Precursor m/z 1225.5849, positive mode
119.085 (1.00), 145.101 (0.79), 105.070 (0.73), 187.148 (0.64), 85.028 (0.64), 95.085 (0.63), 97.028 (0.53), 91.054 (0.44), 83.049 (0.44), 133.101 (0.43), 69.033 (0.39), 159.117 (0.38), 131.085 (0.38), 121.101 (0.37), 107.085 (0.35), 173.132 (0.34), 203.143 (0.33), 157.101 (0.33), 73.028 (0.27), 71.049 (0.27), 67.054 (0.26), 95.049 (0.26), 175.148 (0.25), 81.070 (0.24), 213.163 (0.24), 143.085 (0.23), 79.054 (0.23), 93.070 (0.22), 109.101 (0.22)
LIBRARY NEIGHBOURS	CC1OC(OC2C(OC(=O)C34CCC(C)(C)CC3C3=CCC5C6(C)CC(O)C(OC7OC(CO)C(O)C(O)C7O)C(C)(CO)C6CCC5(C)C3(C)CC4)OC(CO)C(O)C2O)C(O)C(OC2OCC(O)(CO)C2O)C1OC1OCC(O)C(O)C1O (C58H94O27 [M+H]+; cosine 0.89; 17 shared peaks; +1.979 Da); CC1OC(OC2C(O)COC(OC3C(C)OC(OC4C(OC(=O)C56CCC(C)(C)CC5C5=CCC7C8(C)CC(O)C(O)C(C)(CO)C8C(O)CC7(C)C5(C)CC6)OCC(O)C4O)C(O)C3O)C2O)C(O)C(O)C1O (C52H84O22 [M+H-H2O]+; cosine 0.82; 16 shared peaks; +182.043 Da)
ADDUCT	[M+H]+
FORMULA	C57H92O28
FRAGMENTS	97.028 C5H5O2+; 85.028 C4H5O2+; 81.070 C6H9+; 73.028 C3H5O2+; 71.049 C4H7O+; 69.033 C4H5O+; 67.054 C5H7+
CLASS	Prenol lipids / Terpene glycosides
SMILES	CC12CCC3C(C)(CC(O)C(OC4OC(CO)C(O)C(O)C4O)C3(CO)CO)C1CC=C1C3CC(C)(C)CCC3(C(=O)OC3OCC(O)C(O)C3OC3OC(C)C(OC4OCC(O)C(OC5OCC(O)(CO)C5O)C4O)C(O)C3O)C(O)CC12C
NAME	Platycodin D
MAIN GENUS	Platycodon
INSTRUMENT	Orbitrap ID-X
COLLISION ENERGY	NCE 60%
